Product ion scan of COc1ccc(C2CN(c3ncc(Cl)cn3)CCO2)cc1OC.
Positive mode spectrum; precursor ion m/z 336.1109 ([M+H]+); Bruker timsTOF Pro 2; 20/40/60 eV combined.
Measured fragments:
(156.0324, 100%) (C6H7ClN3+)
(336.1117, 54%) (C16H19ClN3O3+)
(114.0109, 11%)
(129.0218, 10%)
(130.0173, 10%) (C4H5ClN3+)
(276.0538, 9%) (C13H11ClN3O2+)
(184.0275, 9%) (C7H7ClN3O+)
(112.9906, 7%) (C4H2ClN2+)
(165.0912, 5%) (C10H13O2+)
(198.0431, 5%) (C8H9ClN3O+)
(142.0171, 5%) (C5H5ClN3+)
(154.0171, 5%) (C6H5ClN3+)
(91.0549, 4%) (C7H7+)
(150.0677, 4%)
(115.0064, 4%) (C4H4ClN2+)
(291.0767, 3%)
(248.0585, 3%) (C12H11ClN3O+)
(318.1008, 3%) (C16H17ClN3O2+)
(302.0696, 2%) (C15H13ClN3O2+)
CCS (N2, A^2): 173.7
